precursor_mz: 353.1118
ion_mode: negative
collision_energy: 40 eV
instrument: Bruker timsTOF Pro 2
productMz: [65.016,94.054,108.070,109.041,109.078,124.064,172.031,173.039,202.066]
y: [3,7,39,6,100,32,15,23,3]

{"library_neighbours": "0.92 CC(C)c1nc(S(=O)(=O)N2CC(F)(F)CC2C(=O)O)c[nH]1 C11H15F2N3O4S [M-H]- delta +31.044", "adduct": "[M-H]-", "candidate_formulas": "C12H23FN4O3S2 (-1.4 ppm), C15H22N4O2S2 (+1.9 ppm), C23H15FN2O (+6.3 ppm), C15H25ClFO4P (+7.8 ppm), C13H24Cl2N4O3 (-9.8 ppm); 94 CHNOPSFCl formulas within 10 ppm", "formula": "C15H22N4O2S2", "fragments": "173.039 C6H9N2O2S-, 172.031 C6H8N2O2S-, 109.078 C6H9N2-, 108.070 C6H8N2-, 94.054 C5H6N2-", "rdbe": "7", "smiles": "c1(C)nc2c(s1)C(N(C)S(=O)(=O)c1c[nH]c(C(C)C)n1)CCC2"}
